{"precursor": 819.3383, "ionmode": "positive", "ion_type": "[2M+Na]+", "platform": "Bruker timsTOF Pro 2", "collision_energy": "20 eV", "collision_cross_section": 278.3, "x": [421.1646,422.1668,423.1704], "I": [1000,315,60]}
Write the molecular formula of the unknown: C24H22N4O2
